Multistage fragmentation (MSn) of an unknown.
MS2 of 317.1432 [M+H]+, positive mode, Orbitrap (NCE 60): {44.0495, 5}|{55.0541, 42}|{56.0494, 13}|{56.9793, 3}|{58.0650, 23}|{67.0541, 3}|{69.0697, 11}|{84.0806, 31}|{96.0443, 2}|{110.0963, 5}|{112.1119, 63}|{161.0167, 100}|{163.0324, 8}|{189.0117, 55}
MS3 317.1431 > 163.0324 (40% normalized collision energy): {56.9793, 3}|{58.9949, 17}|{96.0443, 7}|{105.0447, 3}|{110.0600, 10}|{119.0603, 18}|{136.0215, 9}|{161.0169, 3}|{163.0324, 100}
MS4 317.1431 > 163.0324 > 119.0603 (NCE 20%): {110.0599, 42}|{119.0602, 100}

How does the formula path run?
C16H21N4OS+ -(C8H14N2O)-> C8H7N2S+ -(CS)-> C7H7N2+
Which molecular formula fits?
C16H20N4OS
Please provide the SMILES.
CCN1CCC(NC(=O)c2cnc(-c3ccccn3)s2)CC1
